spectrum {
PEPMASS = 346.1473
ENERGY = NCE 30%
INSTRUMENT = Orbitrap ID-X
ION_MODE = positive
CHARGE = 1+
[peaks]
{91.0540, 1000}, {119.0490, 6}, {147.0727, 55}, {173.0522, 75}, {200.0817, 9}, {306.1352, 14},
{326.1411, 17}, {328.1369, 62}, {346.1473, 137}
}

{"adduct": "[M+H]+", "fragments": "328.1369 C17H16F2N5+, 173.0522 C7H7F2N2O+, 147.0727 C6H9F2N2+, 91.0540 C7H7+", "neutral_losses": "H2O (water) to 328.1369", "diagnostic_ions": "91.0540 = benzyl/tropylium", "formula": "C17H17F2N5O", "rdbe": "11", "smiles": "Cc1nn(C(F)F)c(C)c1C(=O)Nc1ccn(Cc2ccccc2)n1"}
